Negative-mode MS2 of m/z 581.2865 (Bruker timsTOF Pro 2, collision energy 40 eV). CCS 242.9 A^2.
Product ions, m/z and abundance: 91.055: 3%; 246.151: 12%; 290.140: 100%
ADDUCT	[2M-H]-
FORMULA	C16H21NO4
GROUPS	carboxylic acid; amide; benzene ring
SMILES	O=C(Cc1ccc(C(=O)O)cc1)NCCC1CCCOC1
NAME	4-({[2-(oxan-3-yl)ethyl]carbamoyl}methyl)benzoic acid
